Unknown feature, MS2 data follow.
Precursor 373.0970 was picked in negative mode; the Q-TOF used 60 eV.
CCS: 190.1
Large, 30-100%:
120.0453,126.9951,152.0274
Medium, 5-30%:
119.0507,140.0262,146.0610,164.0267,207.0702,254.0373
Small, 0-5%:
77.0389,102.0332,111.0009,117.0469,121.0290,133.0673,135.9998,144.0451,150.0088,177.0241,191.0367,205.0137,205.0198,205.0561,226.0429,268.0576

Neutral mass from [M-H]-: 373.0970 + 1.0073 = 374.1043 Da.
Elemental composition C19H19ClN2O4 (+2.5 ppm, RDBE 11), picked from 137 formulas within 10 ppm.
What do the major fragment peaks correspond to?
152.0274 C8H7ClN-, loss of C11H11NO4
146.0610 C9H8NO-, loss of C10H10ClNO3
140.0262 C7H7ClN-, loss of C12H11NO4
120.0453 C7H6NO-, loss of C12H12ClNO3
119.0507 C8H7O-, loss of C11H11ClN2O3
Portions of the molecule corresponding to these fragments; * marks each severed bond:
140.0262 *NCc1cc(Cl)ccc1*
120.0453 *NC(=O)c1cccc(*)c1
Identified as C(NC(=O)c1cccc(C(=O)O)c1)c1cc(Cl)ccc1N1CCOCC1 (molecular formula C19H19ClN2O4).
